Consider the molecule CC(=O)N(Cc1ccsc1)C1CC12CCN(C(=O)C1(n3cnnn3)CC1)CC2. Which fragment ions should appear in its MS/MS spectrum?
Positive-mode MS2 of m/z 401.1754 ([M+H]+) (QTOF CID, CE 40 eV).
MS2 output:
- major [over 30%]: 97.011 [C5H5S+]
- moderate [5 to 30%]: 106.065 [C7H8N+], 108.081 [C7H10N+], 126.037 [C6H8NS+], 158.096 [C11H12N+], 173.108 [C11H13N2+], 175.124 [C11H15N2+], 201.103
- minor [up to 5%]: 91.055 [C7H7+], 95.060, 99.006, 132.081 [C9H10N+], 138.067, 146.097 [C10H12N+], 160.100 [C10H12N2+], 218.129
